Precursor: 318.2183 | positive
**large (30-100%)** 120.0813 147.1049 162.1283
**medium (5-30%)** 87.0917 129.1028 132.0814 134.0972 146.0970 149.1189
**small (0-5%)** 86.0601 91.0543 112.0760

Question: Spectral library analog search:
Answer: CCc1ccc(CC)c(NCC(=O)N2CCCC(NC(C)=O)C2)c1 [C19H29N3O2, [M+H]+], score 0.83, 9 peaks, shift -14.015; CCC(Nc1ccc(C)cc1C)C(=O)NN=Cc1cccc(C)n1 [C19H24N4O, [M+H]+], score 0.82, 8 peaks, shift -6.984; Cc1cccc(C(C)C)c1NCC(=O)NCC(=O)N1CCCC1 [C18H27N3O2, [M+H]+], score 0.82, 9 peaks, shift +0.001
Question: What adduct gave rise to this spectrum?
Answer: [M+H]+
Question: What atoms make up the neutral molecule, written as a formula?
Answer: C18H27N3O2
Question: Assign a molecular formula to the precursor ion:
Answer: C18H28N3O2+
Question: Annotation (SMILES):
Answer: CC(=O)N1CCN(C(=O)CNc2c(C)cccc2C(C)C)CC1
Question: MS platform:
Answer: Bruker timsTOF Pro 2
Question: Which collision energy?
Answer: 40 eV
Question: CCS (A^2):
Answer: 173.1
